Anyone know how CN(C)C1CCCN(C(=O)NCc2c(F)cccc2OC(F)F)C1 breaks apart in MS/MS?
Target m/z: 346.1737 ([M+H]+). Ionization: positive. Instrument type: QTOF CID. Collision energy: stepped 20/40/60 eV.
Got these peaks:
intense: 84.081 [C5H10N+] / 346.175 [C16H23F3N3O2+]
moderate: 127.123 [C7H15N2+] / 155.118 [C8H15N2O+] / 301.117 [C14H16F3N2O2+]
faint: 82.065 [C5H8N+] / 110.060 [C6H8NO+] / 112.076 [C6H10NO+] / 125.040 [C7H6FO+] / 127.036 [C7H5F2+] / 129.139 [C7H17N2+] / 152.051 [C8H7FNO+] / 175.037 [C8H6F3O+]
Collision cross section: 171.6
